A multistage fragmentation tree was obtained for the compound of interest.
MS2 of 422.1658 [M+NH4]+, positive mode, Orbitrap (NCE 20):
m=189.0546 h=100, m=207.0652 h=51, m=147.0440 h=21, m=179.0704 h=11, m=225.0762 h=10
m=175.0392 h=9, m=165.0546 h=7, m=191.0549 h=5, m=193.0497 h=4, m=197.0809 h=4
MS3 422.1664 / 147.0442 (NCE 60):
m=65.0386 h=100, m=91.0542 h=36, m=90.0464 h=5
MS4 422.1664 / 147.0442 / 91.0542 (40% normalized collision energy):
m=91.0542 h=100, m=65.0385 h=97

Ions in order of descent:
C17H28NO11+, minus C8H21NO9 gives C9H7O2+, minus C2O2 gives C7H7+
- Deduce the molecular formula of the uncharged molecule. C17H24O11
- Assigned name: Theviridoside
- Connectivity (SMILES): COC(=O)C1=COC(OC2OC(CO)C(O)C(O)C2O)C2C(CO)=CCC12O
